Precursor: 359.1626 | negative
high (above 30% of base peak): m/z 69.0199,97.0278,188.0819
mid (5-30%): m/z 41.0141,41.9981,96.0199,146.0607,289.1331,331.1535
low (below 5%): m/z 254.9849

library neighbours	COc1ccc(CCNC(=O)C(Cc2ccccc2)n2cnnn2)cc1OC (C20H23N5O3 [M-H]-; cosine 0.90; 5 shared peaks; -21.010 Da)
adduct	[M-H]-
candidate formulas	C20H20N6O (0.0 ppm), C20H28N2S2 (+1.3 ppm), C17H29FN2OS2 (-1.8 ppm), C11H29ClN6O3S (-3.2 ppm), C15H20F4N6 (+3.7 ppm); 36 CHNOPSFCl formulas within 5 ppm
formula	C20H20N6O
fragments	146.0607 C9H8NO-; 41.9981 CNO-
diagnostic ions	41.9981 = cyanate
smiles	n1cn(CC(C(=O)NCCc2c[nH]c3ccccc23)c2ccccc2)nn1
instrument	Orbitrap ID-X, MSn scans merged into one pseudo-MS2
collision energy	stepped or merged NCE 15/20/40/60
